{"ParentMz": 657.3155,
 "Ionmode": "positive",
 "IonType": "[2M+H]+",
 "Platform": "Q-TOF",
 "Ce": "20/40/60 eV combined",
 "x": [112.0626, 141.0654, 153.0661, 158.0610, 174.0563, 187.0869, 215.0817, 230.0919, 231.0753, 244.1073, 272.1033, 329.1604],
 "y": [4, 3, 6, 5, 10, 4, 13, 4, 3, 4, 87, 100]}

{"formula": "C17H20N4O3", "fragments": "329.1604 C17H21N4O3+; 272.1033 C14H14N3O3+; 215.0817 C12H11N2O2+", "name": "N-cyclopropyl-2-{[(1,3-dimethyl-2,6-dioxo-1,2,3,6-tetrahydropyrimidin-4-yl)methyl]amino}benzamide", "smiles": "c1(C(=O)NC2CC2)ccccc1NCc1cc(=O)n(C)c(=O)n1C"}
